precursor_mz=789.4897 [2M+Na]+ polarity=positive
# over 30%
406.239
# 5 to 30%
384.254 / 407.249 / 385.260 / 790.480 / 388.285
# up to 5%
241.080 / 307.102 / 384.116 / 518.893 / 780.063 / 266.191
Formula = C21H37NO3S
Smiles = CCC(C)(C)C1CCC2(CC1)CC2C(=O)N1CCC(S(=O)(=O)CC)CC1
Instrument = Bruker timsTOF Pro 2
Collision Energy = 20 eV
Ccs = 277.7
